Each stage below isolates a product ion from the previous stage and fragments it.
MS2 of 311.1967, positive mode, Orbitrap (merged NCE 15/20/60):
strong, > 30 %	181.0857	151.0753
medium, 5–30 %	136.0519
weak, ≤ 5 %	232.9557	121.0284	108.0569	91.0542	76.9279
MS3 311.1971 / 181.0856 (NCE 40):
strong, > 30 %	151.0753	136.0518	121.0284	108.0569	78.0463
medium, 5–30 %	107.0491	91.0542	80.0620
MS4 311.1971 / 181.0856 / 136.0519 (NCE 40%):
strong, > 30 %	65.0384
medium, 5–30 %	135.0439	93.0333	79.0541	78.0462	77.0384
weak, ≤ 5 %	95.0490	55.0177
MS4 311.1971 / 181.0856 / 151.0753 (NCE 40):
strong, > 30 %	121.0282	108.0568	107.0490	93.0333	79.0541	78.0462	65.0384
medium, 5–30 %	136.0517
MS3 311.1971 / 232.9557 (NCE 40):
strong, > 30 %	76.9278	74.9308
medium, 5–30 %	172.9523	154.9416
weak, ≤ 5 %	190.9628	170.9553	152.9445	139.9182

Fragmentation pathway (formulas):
C16H27N2O4+, minus C6H14N2O gives C10H13O3+, minus C2H5O gives C8H8O2+
C16H27N2O4+, minus C6H14N2O gives C10H13O3+, minus CH2O gives C9H11O2+
{"adduct": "[M+H]+", "formula": "C16H26N2O4", "name": "2-(morpholin-4-yl)-N-(2,4,5-trimethoxybenzyl)ethanamine", "smiles": "COc1cc(OC)c(OC)cc1CNCCN1CCOCC1"}
